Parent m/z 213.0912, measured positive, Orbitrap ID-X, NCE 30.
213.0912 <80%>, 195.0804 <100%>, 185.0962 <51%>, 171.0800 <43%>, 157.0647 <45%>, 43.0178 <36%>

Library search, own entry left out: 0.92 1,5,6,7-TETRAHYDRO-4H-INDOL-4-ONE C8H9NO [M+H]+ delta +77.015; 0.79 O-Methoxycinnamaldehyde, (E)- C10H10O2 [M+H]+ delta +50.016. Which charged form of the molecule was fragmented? [M+H-2H2O]+. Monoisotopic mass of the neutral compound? 248.1049. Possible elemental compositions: C14H16O4 (+0.8 ppm), C12H18F2OS (+1.7 ppm), C7H13F5N4 (-4.0 ppm); 8 CHNOPSFCl formulas within 5 ppm. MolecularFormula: C14H16O4. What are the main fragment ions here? 195.0804 C14H11O+, 185.0962 C13H13O+, 171.0800 C12H11O+, 157.0647 C11H9O+, 43.0178 C2H3O+. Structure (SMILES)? CC(=O)CCCC1Cc2cccc(O)c2C(=O)O1. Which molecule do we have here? 3-(4-Oxopentyl)-8-hydroxy-3,4-dihydro-1H-2-benzopyran-1-one. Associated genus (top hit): Penicillium.
